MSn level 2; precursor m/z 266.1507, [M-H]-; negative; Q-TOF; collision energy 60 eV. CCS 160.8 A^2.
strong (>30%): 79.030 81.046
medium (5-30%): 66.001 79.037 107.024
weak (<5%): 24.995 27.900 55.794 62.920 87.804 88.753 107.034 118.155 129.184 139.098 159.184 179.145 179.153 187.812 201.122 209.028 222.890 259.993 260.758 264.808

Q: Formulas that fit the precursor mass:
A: C11H23F2N3S (-0.4 ppm), C13H21N3O3 (-1.2 ppm), C9H17N9O (+8.9 ppm); 10 CHNOPSFCl formulas within 10 ppm
Q: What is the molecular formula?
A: C13H21N3O3
Q: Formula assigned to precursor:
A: C13H20N3O3-
Q: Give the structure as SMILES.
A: COCC1CN(C(=O)Cc2ccn[nH]2)CC(C)(C)O1
Q: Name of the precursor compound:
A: 1-[6-(methoxymethyl)-2,2-dimethylmorpholin-4-yl]-2-(1H-pyrazol-5-yl)ethan-1-one
